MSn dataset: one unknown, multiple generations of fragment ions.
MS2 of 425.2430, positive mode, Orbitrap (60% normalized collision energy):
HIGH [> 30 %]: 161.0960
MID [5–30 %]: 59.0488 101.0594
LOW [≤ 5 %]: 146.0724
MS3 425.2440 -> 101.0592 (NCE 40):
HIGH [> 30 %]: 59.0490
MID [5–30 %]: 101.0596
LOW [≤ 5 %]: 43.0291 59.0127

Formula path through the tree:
C25H33N2O4+ -(C20H24N2O2)-> C5H9O2+
{"adduct": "[M+H]+", "formula": "C25H32N2O4", "smiles": "C(CCC(=O)OC)NC(=O)C(Cc1ccccc1)NC(=O)c1ccc(C(C)(C)C)cc1"}
